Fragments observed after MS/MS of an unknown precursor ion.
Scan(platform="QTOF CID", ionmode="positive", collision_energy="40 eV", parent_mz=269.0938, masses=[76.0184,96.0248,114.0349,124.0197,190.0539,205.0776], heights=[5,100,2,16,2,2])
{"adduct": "[M+H]+", "neutral_mass": "268.0859", "precursor_ion": "C12H14FN2O4+", "fragments": "124.0197 C6H3FNO+; 96.0248 C5H3FN+; 76.0184 C5H2N+", "formula": "C12H13FN2O4", "rdbe": "7", "groups": "carboxylic acid, amide, methoxy, pyridine, pyrrolidine, aryl fluoride", "smiles": "C1N(C(=O)c2ccc(F)cn2)CCC1(OC)C(=O)O", "name": "1-(5-fluoropyridine-2-carbonyl)-3-methoxypyrrolidine-3-carboxylic acid"}
